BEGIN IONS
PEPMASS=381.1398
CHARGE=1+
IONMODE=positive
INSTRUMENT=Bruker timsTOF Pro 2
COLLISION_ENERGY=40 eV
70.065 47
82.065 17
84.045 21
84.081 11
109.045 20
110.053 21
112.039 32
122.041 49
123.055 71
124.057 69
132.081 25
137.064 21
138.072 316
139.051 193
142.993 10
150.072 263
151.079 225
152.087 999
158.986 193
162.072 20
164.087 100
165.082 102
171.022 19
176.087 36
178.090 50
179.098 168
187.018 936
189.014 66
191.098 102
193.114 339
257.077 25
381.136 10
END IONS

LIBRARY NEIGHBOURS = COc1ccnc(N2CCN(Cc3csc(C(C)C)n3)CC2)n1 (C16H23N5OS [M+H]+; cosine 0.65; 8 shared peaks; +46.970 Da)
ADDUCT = [M+H]+
NEUTRAL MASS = 380.1318
FORMULA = C17H21FN4O3S
PRECURSOR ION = C17H22FN4O3S+
FRAGMENTS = 193.114 C11H14FN2+, 158.986 C4H3N2O3S+, 152.087 C9H11FN+, 150.072 C9H9FN+, 138.072 C8H9FN+
SMILES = CC1CN(S(=O)(=O)c2cnn3c2OCCC3)CCN1c1ccccc1F
